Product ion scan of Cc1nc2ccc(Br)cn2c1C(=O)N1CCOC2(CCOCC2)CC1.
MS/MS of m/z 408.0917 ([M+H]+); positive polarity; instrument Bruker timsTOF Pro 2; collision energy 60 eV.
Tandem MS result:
tall, > 30 %: [155.9446 / 208.9715]
medium, 5–30 %: [132.0681 / 196.9715 / 210.9868 / 223.9947 / 236.9661 / 238.9821 / 378.0825 / 408.0917]
short, ≤ 5 %: [160.0641 / 173.9556 / 252.0138]
Collision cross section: 188.0
